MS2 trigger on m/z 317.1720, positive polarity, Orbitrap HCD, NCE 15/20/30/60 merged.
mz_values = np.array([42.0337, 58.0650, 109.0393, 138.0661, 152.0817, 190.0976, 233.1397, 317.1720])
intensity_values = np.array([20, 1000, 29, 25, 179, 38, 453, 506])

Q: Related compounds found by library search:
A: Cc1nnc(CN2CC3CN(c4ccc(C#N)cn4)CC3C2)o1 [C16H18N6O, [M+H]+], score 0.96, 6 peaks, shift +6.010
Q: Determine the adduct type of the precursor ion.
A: [M+H]+
Q: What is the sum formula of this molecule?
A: C15H20N6O2
Q: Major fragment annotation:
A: 233.1397 C12H17N4O+, 190.0976 C10H12N3O+, 152.0817 C7H10N3O+, 58.0650 C3H8N+
Q: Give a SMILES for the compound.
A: C12CN(Cc3nc(C)no3)CC1CN(c1nccc(OC)n1)C2
